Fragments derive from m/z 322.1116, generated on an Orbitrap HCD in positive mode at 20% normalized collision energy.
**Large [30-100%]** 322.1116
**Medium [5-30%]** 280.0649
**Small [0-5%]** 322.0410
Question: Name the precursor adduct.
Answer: [M+H]+
Question: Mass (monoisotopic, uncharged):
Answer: 321.1048
Question: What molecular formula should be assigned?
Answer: C17H15N5S
Question: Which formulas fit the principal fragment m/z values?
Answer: 280.0649 C14H10N5S+
Question: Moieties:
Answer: thioether; benzene ring; pyridine; pyrimidine
Question: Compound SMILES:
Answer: CCCSc1nc2ccccc2c2nc(-c3cccnc3)nn12
Question: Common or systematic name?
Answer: 5-(propylthio)-2-pyridin-3-yl[1,2,4]triazolo[1,5-c]quinazoline
